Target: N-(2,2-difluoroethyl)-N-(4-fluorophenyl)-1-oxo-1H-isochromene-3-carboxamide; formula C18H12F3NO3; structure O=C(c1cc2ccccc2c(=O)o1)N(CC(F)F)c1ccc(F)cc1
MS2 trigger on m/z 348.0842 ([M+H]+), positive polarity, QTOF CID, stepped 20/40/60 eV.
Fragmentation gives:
89.040   634, 117.034   184, 145.029   999, 173.024   111, 348.085   196.
CCS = 172.4
